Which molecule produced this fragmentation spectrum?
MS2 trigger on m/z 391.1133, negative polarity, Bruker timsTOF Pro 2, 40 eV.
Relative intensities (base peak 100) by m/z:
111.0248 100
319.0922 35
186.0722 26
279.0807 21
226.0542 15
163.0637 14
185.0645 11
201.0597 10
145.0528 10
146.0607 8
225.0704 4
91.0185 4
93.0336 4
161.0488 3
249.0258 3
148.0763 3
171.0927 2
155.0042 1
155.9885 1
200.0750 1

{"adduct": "[M-H]-", "formula": "C19H21FN2O4S", "groups": "amide; sulfonamide; benzene ring; aryl fluoride", "smiles": "CC(Oc1cccc(F)c1)C(=O)Nc1ccc(S(=O)(=O)NCC2CC2)cc1"}
